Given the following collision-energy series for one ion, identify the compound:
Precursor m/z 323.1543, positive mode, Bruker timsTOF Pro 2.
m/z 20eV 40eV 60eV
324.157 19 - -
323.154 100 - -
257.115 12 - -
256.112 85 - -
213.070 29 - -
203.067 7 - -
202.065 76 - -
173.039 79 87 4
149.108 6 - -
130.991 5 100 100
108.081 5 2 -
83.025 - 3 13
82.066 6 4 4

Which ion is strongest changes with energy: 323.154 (C15H23N4O2S+) at the low end, 130.991 (C3H3N2O2S+) at the high end.
{"adduct": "[M+H]+", "fragments": "256.112 C11H18N3O2S+; 213.070 C9H13N2O2S+; 130.991 C3H3N2O2S+", "formula": "C15H22N4O2S", "smiles": "CC(C)n1cc(S(=O)(=O)N2CCC(n3cccc3)CC2)cn1"}
